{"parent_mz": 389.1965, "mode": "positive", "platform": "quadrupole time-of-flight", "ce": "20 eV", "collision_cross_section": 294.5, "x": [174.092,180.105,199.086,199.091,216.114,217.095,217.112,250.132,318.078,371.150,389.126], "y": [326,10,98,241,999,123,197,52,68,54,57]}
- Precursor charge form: [M+H]+
- Identify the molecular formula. C23H24N4O2
- Give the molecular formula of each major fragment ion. 217.095 C12H13N2O2+; 216.114 C12H14N3O+; 199.086 C12H11N2O+; 174.092 C11H12NO+
- What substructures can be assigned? amide; lactam; benzene ring; pyrazole
- 2D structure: Cc1ccc(-n2nc(C(=O)NC(C)c3ccc4c(c3)CCC(=O)N4)cc2C)cc1
